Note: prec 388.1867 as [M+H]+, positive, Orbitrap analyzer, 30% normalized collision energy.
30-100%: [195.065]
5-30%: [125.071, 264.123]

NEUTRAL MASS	387.1794
PRECURSOR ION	C20H26N3O5+
FRAGMENTS	264.123 C14H18NO4+; 195.065 C10H11O4+; 125.071 C6H9N2O+
FORMULA	C20H25N3O5
RDBE	10
GROUPS	amide, methoxy, benzene ring, pyrrolidine, pyrimidine
SMILES	COc1ccc(C(=O)N2CCC(Oc3cc(C)nc(C)n3)C2)c(OC)c1OC
